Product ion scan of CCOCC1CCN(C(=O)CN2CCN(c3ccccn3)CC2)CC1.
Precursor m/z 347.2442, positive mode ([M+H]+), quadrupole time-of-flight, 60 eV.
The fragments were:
Abundant	147.092 [C9H11N2+],121.077 [C7H9N2+]
Less abundant	145.077 [C9H9N2+],132.069 [C8H8N2+],119.061 [C7H7N2+],95.062 [C5H7N2+],94.066 [C6H8N+],82.066 [C5H8N+],78.034 [C5H4N+]
Low abundance	176.119 [C10H14N3+],161.095,131.061 [C8H7N2+],110.097 [C7H12N+],107.061 [C6H7N2+],105.045 [C6H5N2+],80.050 [C5H6N+]
CCS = 194.5
